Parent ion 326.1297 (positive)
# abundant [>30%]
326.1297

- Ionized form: [M+H]+
- Formula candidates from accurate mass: C11H24N3O4PS (-0.3 ppm), C18H16FN3O2 (-0.7 ppm), C9H18F2N7O2P (-1.1 ppm); 24 CHNOPSFCl formulas within 5 ppm
- Determine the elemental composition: C18H16FN3O2
- Anyone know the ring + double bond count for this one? 12
- Anyone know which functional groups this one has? amide, benzene ring, furan, pyrimidine, aryl fluoride
- Write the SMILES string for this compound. c12cc(F)ccc1oc(C(=O)Nc1nc(CC)cc(C3CC3)n1)c2
- Structure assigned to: N-(4-Cyclopropyl-6-ethylpyrimidin-2-yl)-5-fluorobenzofuran-2-carboxamide
- Which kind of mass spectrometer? Orbitrap ID-X
- Which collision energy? NCE 20%
